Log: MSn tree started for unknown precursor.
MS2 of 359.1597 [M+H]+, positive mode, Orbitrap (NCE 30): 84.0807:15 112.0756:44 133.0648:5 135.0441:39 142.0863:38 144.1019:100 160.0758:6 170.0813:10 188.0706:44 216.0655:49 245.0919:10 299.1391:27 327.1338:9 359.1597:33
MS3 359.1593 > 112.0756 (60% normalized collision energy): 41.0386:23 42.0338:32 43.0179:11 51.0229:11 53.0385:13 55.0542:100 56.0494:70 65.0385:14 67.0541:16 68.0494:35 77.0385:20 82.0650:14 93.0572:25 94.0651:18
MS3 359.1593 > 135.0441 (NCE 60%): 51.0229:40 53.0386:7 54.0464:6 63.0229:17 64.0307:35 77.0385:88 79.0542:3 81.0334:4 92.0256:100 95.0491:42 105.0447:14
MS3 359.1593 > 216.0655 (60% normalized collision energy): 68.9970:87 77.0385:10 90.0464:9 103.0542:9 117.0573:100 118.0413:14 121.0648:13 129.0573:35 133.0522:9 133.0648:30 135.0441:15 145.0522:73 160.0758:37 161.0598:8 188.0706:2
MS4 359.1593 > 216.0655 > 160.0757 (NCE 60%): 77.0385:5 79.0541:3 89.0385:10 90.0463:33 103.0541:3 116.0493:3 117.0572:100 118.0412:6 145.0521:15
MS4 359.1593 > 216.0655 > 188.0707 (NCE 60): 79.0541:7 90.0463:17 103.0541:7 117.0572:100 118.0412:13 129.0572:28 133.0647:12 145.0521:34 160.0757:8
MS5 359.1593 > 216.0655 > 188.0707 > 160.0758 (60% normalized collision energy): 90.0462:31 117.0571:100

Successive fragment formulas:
C19H23N2O5+ -(C13H13NO4)-> C6H10NO+
C19H23N2O5+ -(C11H16N2O3)-> C8H7O2+
C19H23N2O5+ -(C7H13NO2)-> C12H10NO3+ -(C2O2)-> C10H10NO+
C19H23N2O5+ -(C7H13NO2)-> C12H10NO3+ -(CO)-> C11H10NO2+ -(CO)-> C10H10NO+
{"formula": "C19H22N2O5", "name": "Methyl 1-(2-(5-(4-methoxyphenyl)isoxazol-3-yl)acetyl)piperidine-4-carboxylate", "smiles": "COC(=O)C1CCN(C(=O)Cc2cc(-c3ccc(OC)cc3)on2)CC1"}
